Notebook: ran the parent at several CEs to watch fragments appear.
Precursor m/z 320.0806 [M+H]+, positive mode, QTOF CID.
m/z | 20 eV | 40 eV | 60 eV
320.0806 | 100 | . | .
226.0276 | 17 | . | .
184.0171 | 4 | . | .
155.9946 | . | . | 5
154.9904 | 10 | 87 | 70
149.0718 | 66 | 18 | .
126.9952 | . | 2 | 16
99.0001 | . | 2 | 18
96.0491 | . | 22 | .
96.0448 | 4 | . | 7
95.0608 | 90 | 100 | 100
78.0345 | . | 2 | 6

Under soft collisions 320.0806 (C15H15ClN3O3+) leads; under hard collisions 95.0608 (C5H7N2+) leads.
What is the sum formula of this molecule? C15H14ClN3O3
2D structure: O=C(CCNC(=O)c1ccc(O)c(Cl)c1)Nc1ccncc1
Best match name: 3-[(3-chloro-4-hydroxyphenyl)formamido]-N-(pyridin-4-yl)propanamide
